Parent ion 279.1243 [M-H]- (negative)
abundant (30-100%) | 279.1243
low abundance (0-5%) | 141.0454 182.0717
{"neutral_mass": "280.1324", "formula": "C16H16N4O", "smiles": "O=C(NCC1CC1)c1cc(-c2c[nH]c3ccccc23)n[nH]1", "instrument": "Orbitrap ID-X", "collision_energy": "NCE 20%"}
